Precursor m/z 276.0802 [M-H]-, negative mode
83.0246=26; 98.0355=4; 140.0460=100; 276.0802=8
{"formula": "C13H15N3O2S", "fragments": "140.0460 C5H6N3O2-; 98.0355 C3H4N3O-; 83.0246 C3H3N2O-", "class": "Benzenoids / Benzene and substituted derivatives", "groups": "amide; thioether; benzene ring", "smiles": "CC(=O)NC1=NN(C(C)=O)C(C)(c2ccccc2)S1", "instrument": "Orbitrap ID-X", "collision_energy": "NCE 20%"}
